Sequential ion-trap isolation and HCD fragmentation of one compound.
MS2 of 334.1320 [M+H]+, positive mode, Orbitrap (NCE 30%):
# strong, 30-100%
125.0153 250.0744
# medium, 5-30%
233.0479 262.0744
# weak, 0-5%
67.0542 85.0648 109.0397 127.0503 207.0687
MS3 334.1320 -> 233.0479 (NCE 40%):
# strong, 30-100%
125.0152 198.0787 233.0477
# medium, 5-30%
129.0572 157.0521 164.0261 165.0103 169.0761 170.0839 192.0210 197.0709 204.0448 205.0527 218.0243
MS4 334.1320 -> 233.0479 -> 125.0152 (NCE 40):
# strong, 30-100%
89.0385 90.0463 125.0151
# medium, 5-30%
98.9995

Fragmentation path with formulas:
C17H21ClN3O2+ -(C5H11NO)-> C12H10ClN2O+ -(C5H4N2O)-> C7H6Cl+
What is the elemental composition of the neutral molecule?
C17H20ClN3O2
SMILES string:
Cc1cc(C(=O)NCc2ccccc2Cl)n(C2CCOCC2)n1
